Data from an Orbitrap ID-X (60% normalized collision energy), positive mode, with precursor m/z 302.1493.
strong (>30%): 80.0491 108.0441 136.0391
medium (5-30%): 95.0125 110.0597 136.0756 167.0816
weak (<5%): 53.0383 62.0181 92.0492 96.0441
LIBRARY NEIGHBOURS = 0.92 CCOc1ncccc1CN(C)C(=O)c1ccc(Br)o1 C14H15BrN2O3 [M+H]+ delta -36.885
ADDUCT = [M+H]+
NEUTRAL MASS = 301.1426
CANDIDATE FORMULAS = C10H20N7O2P (+1.4 ppm), C16H19N3O3 (-2.1 ppm), C11H19F4N3O2 (+2.3 ppm), C9H16FN9O2 (+3.1 ppm); 14 CHNOPSFCl formulas within 5 ppm
FORMULA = C16H19N3O3
GROUPS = amide; methoxy; pyridine
SMILES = CCOc1ncccc1CN(C)C(=O)c1ccc(OC)nc1
NAME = N-[(2-ETHOXYPYRIDIN-3-YL)METHYL]-6-METHOXY-N-METHYLPYRIDINE-3-CARBOXAMIDE
